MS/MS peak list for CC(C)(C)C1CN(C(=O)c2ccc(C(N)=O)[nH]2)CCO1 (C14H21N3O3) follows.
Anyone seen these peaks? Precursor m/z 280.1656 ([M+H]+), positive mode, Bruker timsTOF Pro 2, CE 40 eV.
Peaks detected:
- 120.009 | 1000 (C6H2NO2+)
- 163.051 | 133 (C8H7N2O2+)
- 164.035 | 105 (C8H6NO3+)
- 92.014 | 98 (C5H2NO+)
- 74.061 | 59 (C3H8NO+)
- 144.139 | 32 (C8H18NO+)
- 119.025 | 26 (C6H3N2O+)
- 137.035 | 25 (C6H5N2O2+)
- 193.062 | 23 (C9H9N2O3+)
- 88.076 | 21 (C4H10NO+)
Ion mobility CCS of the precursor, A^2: 170.4
